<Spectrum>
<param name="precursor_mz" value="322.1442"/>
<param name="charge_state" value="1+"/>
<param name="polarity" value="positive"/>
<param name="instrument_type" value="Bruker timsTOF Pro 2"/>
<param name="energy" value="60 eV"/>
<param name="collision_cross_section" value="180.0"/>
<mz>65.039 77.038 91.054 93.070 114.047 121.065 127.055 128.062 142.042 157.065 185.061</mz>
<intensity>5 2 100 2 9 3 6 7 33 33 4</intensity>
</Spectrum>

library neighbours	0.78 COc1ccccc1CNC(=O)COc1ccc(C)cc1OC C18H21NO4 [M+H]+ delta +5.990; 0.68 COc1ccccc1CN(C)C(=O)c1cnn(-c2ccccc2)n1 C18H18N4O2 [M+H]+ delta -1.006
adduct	[M+H]+
formula	C20H19NO3
fragments	185.061 C12H9O2+, 157.065 C11H9O+, 142.042 C10H6O+, 128.062 C10H8+, 127.055 C10H7+, 114.047 C9H6+, 91.054 C7H7+, 65.039 C5H5+
diagnostic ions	91.054 = benzyl/tropylium, 77.038 = phenyl
smiles	O(C)c1ccccc1CNC(=O)c1ccc2cc(OC)ccc2c1
